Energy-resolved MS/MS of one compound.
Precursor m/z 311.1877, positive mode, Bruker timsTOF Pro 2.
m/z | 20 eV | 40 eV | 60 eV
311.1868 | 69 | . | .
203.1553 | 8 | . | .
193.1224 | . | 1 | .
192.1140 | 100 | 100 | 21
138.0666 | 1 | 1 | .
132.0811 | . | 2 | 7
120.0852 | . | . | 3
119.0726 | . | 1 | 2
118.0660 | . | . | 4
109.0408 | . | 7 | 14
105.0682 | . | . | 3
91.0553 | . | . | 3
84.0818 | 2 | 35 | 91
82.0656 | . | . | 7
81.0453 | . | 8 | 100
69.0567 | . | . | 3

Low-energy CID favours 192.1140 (C10H14N3O+), whereas high-energy CID favours 81.0453 (C4H5N2+).
Which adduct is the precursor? [M+H]+. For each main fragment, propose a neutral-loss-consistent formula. 192.1140 C10H14N3O+; 109.0408 C5H5N2O+; 84.0818 C5H10N+; 81.0453 C4H5N2+. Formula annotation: C18H22N4O. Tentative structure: O=C(Cc1ccn[nH]1)N1CCCC1CN1CCc2ccccc21.
